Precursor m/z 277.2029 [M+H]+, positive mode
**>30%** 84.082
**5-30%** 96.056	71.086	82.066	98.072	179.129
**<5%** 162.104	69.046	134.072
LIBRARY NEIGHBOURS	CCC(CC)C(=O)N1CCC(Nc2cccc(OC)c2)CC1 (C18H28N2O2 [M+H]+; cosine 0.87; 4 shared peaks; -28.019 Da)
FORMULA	C15H24N4O
PRECURSOR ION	C15H25N4O+
FRAGMENTS	96.056 C4H6N3+; 84.082 C5H10N+; 71.086 C5H11+
SMILES	C(CC)(CC)C(=O)N1CCC(Nc2cnccn2)CC1
INSTRUMENT	Bruker timsTOF Pro 2
COLLISION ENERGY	40 eV
CCS	168.3
